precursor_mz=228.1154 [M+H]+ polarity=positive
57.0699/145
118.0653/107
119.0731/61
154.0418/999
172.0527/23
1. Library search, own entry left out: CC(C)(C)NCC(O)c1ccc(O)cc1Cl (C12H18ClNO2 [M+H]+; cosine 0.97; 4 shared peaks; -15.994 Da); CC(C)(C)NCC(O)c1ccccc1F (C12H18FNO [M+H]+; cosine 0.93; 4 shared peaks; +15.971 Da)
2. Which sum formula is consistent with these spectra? C12H18ClNO
3. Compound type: Benzenoids > Benzene and substituted derivatives > Halobenzenes
4. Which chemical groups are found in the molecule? alcohol, secondary amine, benzene ring, aryl chloride
5. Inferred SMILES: CC(C)(C)NCC(O)c1ccccc1Cl
6. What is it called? 2-(tert-butylamino)-1-(2-chlorophenyl)ethanol
7. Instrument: Orbitrap ID-X
8. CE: NCE 30%
